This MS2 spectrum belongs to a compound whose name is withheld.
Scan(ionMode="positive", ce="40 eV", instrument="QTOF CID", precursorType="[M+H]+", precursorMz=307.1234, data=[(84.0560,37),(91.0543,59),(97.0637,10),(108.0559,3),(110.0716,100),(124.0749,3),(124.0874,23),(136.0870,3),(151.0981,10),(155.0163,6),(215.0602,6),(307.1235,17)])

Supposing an [M+H]+ ion, M works out to 307.1234 - 1.0073 = 306.1161 Da.
Considering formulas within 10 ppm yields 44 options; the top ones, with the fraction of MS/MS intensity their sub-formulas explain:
C9H13F3N8O -1.0 ppm, 100%
C19H15FN2O -2.3 ppm, 100%
C12H12F2N8 +2.7 ppm, 100%
C14H18N4O2S +3.5 ppm, 100%
C10H18N4O7 -4.7 ppm, 100%
No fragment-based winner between C14H18N4O2S and C12H12F2N8; C14H18N4O2S is assigned (+3.5 ppm, RDBE 8).
Identify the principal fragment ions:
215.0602 C7H11N4O2S+, loss of C7H8
155.0163 C7H7O2S+, loss of C7H12N4
151.0981 C7H11N4+, loss of C7H8O2S
124.0874 C6H10N3+, loss of C8H9NO2S
110.0716 C5H8N3+, loss of C9H11NO2S
91.0543 C7H7+, loss of C7H12N4O2S
84.0560 C3H6N3+, loss of C11H13NO2S
Fragments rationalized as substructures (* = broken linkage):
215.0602 *S(=O)(=O)N1CCC(c2nncn2C)C1
155.0163 *S(=O)(=O)c1ccc(C)cc1
151.0981 *N1CCC(c2nncn2C)C1
91.0543 *c1ccc(C)cc1
Record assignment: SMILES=c1nnc(C2CCN(S(=O)(=O)c3ccc(C)cc3)C2)n1C; formula=C14H18N4O2S
